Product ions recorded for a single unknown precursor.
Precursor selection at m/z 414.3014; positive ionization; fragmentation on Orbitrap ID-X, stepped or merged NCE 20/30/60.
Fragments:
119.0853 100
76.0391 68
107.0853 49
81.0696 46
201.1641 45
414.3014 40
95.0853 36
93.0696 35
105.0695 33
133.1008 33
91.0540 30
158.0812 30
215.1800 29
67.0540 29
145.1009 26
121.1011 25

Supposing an [M+H-2H2O]+ ion, M works out to 414.3014 + 35.0139 = 449.3153 Da.
Tolerance 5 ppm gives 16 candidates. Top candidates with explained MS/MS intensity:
C23H44FNO6 0.0 ppm, 88%
C19H43N7O3S +1.0 ppm, 89%
C26H43NO5 +2.5 ppm, 100%
C24H45F2NO2S +3.0 ppm, 89%
C20H44N5O4P +4.8 ppm, 95%
Flag: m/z 158.0812 has no C20H44N5O4P-derived formula; C26H43NO5 gives C7H12NO3+.
The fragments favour C26H43NO5 (+2.5 ppm; RDBE 6).
MS2 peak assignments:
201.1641 C15H21+, loss of C11H19NO3
133.1008 C10H13+, loss of C16H27NO3
119.0853 C9H11+, loss of C17H29NO3
107.0853 C8H11+, loss of C18H29NO3
105.0695 C8H9+, loss of C18H31NO3
95.0853 C7H11+, loss of C19H29NO3
93.0696 C7H9+, loss of C19H31NO3
81.0696 C6H9+, loss of C20H31NO3
76.0391 C2H6NO2+, loss of C24H34O
Possible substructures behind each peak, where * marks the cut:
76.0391 *NCC(=O)O
Everything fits CC(CCC(=O)NCC(=O)O)C1CCC2C3C(O)CC4CC(O)CCC4(C)C3CCC12C, a C26H43NO5 molecule.
Compound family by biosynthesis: Terpenoids > Steroids
In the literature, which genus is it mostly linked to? Homo
